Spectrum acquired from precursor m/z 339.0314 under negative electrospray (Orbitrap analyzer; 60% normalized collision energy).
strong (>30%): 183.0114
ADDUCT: [M-H]-
FORMULA: C15H14Cl2N2O3
RDBE: 9
GROUPS: amide; benzene ring; pyrrolidine; furan; aryl chloride
SMILES: NC(=O)C1CCCN1C(=O)Cc1coc2c(Cl)c(Cl)ccc12
